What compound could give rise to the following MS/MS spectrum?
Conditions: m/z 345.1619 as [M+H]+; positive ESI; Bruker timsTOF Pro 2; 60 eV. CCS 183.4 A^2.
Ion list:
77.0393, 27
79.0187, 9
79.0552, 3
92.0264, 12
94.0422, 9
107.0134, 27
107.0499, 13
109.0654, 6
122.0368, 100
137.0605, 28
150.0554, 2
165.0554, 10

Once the [M+H]+ adduct is accounted for, M = 345.1619 - 1.0073 = 344.1546 Da.
formula_candidates=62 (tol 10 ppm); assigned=C19H21FN2O3; error=+2.9 ppm; rdbe=10
Here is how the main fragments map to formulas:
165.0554 C9H9O3+, loss of C10H13FN2
122.0368 C7H6O2+, loss of C12H16FN2O
Q: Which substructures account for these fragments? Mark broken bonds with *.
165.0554 *C(=O)c1cc(OC)cc(OC)c1
Taken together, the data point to 1-(3,5-dimethoxybenzoyl)-2-(3-fluorophenyl)piperazine (C19H21FN2O3; COc1cc(OC)cc(C(=O)N2CCNCC2c2cccc(F)c2)c1).
